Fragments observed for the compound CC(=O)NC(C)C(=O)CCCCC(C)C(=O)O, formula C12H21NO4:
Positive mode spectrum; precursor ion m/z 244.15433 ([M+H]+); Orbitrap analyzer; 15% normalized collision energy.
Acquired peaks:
- abundant, over 30%: 226.14432 [C12H20NO3+],184.13364 [C10H18NO2+],114.05508 [C5H8NO2+]
- less abundant, 5 to 30%: 149.09636 [C10H13O+],198.14926 [C11H20NO2+],167.10707 [C10H15O2+],166.12308 [C10H16NO+],208.13382 [C12H18NO2+],139.11202 [C9H15O+],86.06007 [C4H8NO+]
- low abundance, up to 5%: 202.14432 [C10H20NO3+],156.13860 [C9H18NO+],180.13882 [C11H18NO+],121.10133 [C9H13+]
